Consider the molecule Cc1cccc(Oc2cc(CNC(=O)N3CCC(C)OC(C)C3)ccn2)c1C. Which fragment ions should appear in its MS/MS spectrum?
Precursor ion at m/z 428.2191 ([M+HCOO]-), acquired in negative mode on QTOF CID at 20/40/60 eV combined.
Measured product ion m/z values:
strong (>30%): 253.098 [C15H13N2O2-] 382.214 [C22H28N3O3-]
medium (5-30%): 121.066 [C8H9O-] 198.092 [C13H12NO-]
weak (<5%): 84.081 [C5H10N-]
